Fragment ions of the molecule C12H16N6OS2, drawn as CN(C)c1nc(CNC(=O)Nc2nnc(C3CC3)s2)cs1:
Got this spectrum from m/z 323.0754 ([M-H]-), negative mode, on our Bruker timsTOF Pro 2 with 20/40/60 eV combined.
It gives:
- MAJOR, over 30%: 140.029 [C5H6N3S-]
- MODERATE, 5 to 30%: 323.076 [C12H15N6OS2-],156.060 [C6H10N3S-],72.987
Collision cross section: 186.9
